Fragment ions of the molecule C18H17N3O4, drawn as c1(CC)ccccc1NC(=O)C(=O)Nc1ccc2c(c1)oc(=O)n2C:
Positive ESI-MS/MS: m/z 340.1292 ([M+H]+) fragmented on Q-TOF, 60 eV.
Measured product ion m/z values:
90.0343 (3, C6H4N+), 92.0374 (3), 94.0661 (3, C6H8N+), 104.0372 (6, C6H4N2+), 106.0297 (5, C6H4NO+), 119.0373 (4, C7H5NO+), 120.0325 (25, C6H4N2O+), 121.0403 (68, C6H5N2O+), 132.0323 (4, C7H4N2O+), 135.0560 (40, C7H7N2O+), 136.0403 (6, C7H6NO2+), 148.0271 (5, C7H4N2O2+), 149.0351 (26, C7H5N2O2+), 163.0507 (23, C8H7N2O2+), 176.0222 (68), 191.0457 (100, C9H7N2O3+)
